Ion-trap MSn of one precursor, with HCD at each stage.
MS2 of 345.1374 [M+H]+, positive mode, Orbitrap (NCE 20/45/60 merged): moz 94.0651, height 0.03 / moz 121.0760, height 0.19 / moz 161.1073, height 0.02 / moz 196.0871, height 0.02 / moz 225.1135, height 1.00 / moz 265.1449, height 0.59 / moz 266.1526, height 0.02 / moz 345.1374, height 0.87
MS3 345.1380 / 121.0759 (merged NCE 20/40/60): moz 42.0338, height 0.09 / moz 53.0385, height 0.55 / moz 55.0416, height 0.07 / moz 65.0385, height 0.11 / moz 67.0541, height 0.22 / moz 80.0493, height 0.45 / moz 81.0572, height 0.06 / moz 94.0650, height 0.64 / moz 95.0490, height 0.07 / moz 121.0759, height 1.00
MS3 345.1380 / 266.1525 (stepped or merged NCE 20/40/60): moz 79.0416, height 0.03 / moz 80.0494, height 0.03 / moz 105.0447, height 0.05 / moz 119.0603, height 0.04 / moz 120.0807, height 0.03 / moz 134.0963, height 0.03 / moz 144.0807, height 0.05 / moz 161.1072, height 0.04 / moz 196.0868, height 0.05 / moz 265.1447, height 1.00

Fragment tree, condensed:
C17H21N4O2S+, minus C10H12N2O2S gives C7H9N2+
C17H21N4O2S+, minus CH3O2S gives C16H18N4+
FORMULA	C17H20N4O2S
SMILES	CS(=O)(=O)C1CCN(c2nc(-c3cccnc3)nc3c2CCC3)C1
